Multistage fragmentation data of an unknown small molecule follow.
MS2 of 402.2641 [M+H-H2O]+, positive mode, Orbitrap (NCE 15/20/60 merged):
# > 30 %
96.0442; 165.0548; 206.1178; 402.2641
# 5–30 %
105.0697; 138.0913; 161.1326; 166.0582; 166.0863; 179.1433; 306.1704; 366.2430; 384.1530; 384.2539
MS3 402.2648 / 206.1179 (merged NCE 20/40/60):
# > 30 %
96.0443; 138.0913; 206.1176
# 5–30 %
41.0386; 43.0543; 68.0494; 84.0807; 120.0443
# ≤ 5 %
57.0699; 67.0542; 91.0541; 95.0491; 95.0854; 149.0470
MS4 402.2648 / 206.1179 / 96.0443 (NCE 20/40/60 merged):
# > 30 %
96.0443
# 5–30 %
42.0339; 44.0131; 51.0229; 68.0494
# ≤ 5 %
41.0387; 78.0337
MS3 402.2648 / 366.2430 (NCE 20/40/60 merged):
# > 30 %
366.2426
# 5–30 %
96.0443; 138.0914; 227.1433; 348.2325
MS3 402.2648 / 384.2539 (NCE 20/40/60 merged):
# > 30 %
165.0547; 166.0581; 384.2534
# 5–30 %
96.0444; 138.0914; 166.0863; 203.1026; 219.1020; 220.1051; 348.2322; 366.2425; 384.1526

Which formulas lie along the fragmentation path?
C24H36NO4+, minus H4O2 gives C24H32NO2+
C24H36NO4+, minus H2O gives C24H34NO3+
What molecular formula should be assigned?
C24H37NO5
So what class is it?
Alkaloids and derivatives > Cytochalasans > Aspochalasins
Biosynthetic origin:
Alkaloids / Pseudoalkaloids
Deduced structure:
CC1=CC2C=C(C)C(C)C3C(CC(C)C)NC(=O)C23C(=O)CC(O)C(O)C(O)CC1
Organism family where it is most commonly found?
Trichocomaceae
